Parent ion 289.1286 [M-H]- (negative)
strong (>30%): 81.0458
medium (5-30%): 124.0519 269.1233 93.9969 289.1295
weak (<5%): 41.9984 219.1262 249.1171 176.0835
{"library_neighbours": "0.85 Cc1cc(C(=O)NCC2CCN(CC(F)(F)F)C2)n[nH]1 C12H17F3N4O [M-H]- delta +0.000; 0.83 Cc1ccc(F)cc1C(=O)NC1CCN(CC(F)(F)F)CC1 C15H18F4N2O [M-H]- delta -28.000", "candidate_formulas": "C14H21ClF2N2 (-0.9 ppm), C12H17F3N4O (+1.5 ppm), C14H23FO3S (+2.4 ppm), C9H18F4N4O2 (-2.5 ppm); 11 CHNOPSFCl formulas within 5 ppm", "formula": "C12H17F3N4O", "fragments": "269.1233 C12H15F2N4O-, 219.1262 C11H15N4O-, 124.0519 C5H6N3O-, 81.0458 C4H5N2-, 41.9984 CNO-", "diagnostic_ions": "41.9984 = cyanate", "smiles": "Cc1ncc(C(=O)NC2CCN(CC(F)(F)F)CC2)[nH]1", "instrument": "Orbitrap ID-X", "collision_energy": "NCE 45"}
